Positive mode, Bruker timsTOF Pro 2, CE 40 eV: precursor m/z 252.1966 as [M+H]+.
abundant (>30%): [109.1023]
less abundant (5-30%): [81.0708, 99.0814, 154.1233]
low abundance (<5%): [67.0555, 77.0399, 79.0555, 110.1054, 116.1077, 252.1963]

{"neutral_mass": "251.1885", "precursor_ion": "C15H26NO2+", "fragments": "154.1233 C9H16NO+; 116.1077 C6H14NO+; 109.1023 C8H13+; 99.0814 C6H11O+; 81.0708 C6H9+; 79.0555 C6H7+; 67.0555 C5H7+", "formula": "C15H25NO2", "rdbe": "4", "groups": "amide", "smiles": "O=C(NC1CCCOCC1)C1CC2CCC1CC2", "name": "N-(oxepan-4-yl)bicyclo[2.2.2]octane-2-carboxamide"}
